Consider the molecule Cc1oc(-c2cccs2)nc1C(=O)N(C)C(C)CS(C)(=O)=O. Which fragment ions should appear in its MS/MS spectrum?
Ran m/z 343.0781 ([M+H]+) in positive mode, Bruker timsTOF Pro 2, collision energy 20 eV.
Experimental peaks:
[192.012  100; 343.079  83; 263.085  9; 223.054  8; 194.011  6; 178.053  2; 121.033  2]
CCS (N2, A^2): 173.3
